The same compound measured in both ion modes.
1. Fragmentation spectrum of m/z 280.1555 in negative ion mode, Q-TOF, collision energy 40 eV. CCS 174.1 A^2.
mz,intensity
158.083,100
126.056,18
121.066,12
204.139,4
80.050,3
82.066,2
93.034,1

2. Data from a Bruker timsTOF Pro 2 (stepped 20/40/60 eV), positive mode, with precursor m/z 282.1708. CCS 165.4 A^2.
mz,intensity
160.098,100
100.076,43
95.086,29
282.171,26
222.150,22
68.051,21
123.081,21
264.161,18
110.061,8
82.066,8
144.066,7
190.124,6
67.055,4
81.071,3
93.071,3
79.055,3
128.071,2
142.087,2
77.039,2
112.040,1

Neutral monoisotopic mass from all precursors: 281.1628 from 280.1555 as [M-H]-, 281.1635 from 282.1708 as [M+H]+.
Q: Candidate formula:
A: C15H23NO4
Q: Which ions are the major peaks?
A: from the [M-H]- precursor, 204.139 C13H18NO-; 158.083 C7H12NO3-; 126.056 C6H8NO2-; 121.066 C8H9O-
Q: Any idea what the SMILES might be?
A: C1(CC(=O)N2CC(OC)CC2CC(=O)O)=CCCCC1
